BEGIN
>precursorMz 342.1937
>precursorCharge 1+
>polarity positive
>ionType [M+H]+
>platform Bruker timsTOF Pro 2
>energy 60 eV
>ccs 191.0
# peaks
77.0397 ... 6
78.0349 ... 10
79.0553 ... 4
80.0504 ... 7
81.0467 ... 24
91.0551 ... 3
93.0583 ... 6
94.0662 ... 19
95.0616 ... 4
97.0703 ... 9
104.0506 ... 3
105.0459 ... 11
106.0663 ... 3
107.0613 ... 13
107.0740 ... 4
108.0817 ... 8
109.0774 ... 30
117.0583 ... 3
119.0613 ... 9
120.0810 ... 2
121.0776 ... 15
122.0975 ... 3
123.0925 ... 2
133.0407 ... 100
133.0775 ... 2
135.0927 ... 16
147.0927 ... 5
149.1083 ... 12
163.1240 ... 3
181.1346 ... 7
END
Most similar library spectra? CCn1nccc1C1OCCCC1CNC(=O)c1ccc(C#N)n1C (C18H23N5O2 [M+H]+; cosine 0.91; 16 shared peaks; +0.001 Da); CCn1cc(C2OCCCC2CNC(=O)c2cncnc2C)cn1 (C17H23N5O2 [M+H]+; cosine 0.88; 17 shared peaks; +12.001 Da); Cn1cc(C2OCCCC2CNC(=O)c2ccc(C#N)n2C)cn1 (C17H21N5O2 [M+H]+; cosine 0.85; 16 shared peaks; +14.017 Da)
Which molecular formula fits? C18H23N5O2
Q: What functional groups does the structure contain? amide, nitrile, pyrazole
Library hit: 5-cyano-N-{[(2R,3S)-2-(1-ethyl-1H-pyrazol-4-yl)oxan-3-yl]methyl}-1-methyl-1H-pyrrole-2-carboxamide
Suggested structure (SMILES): CCn1cc(C2OCCCC2CNC(=O)c2ccc(C#N)n2C)cn1
